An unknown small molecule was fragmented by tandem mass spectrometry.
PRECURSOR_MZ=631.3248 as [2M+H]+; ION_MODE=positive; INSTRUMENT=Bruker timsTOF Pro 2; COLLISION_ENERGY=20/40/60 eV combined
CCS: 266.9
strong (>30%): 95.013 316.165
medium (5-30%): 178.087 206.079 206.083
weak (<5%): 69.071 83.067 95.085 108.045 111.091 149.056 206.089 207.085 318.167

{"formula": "C17H21N3O3", "smiles": "C1(c2nc(C(C)C3CC3)no2)CCN(C(=O)c2ccoc2)CC1"}
